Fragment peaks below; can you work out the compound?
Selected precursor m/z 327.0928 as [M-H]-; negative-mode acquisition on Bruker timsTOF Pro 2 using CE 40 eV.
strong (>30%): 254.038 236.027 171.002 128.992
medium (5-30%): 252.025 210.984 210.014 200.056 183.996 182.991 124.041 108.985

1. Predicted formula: C15H18ClFN2O3
2. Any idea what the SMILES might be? CNC(=O)CC1(O)CCCN(C(=O)c2ccc(Cl)c(F)c2)C1
